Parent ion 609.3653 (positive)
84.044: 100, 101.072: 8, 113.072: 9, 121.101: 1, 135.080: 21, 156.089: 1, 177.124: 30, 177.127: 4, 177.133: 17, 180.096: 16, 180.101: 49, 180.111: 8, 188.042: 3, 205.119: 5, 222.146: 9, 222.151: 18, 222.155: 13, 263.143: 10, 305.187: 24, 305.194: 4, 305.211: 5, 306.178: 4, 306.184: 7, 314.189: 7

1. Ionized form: [2M+H]+
2. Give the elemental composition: C17H24N2O3
3. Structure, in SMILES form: Cc1ccc(C(C)C)c(OC(C)C(=O)NC2CNC(=O)C2)c1
4. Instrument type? Bruker timsTOF Pro 2
5. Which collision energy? 40 eV
6. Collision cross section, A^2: 255.0
